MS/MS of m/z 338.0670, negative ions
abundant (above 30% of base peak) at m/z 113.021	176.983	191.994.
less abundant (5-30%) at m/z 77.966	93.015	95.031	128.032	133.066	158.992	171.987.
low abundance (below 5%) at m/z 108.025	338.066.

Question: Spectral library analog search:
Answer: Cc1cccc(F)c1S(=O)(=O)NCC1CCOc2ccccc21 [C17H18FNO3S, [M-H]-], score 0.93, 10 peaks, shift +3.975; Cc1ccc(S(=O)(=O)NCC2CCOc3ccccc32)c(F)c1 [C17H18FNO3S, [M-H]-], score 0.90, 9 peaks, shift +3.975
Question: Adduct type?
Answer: [M-H]-
Question: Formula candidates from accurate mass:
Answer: C16H15F2NO3S (+0.6 ppm), C12H19Cl2N3O4 (-2.9 ppm), C9H18ClF3N3O3P (+4.8 ppm); 89 CHNOPSFCl formulas within 10 ppm
Question: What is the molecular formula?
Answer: C16H15F2NO3S
Question: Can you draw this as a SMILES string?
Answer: O=S(=O)(NCC1CCOc2ccccc21)c1cc(F)ccc1F
Question: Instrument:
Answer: Bruker timsTOF Pro 2
Question: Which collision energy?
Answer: 40 eV
Question: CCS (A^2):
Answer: 174.1
